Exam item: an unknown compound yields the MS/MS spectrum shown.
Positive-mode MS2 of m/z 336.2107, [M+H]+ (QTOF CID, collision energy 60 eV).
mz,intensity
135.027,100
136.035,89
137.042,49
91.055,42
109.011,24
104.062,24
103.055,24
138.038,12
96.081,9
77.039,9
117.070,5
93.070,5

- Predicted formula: C18H29N3OS
- What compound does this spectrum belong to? 2-[4-({1-[2-(ethylsulfanyl)phenyl]ethyl}amino)piperidin-1-yl]-N-methylacetamide
- Proposed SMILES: CCSc1ccccc1C(C)NC1CCN(CC(=O)NC)CC1
